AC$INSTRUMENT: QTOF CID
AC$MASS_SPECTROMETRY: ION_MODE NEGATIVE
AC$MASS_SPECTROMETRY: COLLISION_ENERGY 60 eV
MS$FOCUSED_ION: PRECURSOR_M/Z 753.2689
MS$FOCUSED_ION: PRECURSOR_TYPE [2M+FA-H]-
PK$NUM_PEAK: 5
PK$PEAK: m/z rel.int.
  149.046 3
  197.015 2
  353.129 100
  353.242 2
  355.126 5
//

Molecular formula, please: C15H22N4O4S.
